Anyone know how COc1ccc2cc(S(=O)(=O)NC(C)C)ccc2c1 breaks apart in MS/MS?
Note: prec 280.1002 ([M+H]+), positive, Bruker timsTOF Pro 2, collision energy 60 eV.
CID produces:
145.064 (74, C10H9O+), 142.042 (999, C10H6O+), 130.042 (48), 128.062 (355, C10H8+), 127.055 (266, C10H7+), 126.047 (74, C10H6+), 114.047 (994, C9H6+), 113.039 (199, C9H5+), 102.047 (154), 88.031 (138)
Collision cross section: 222.8
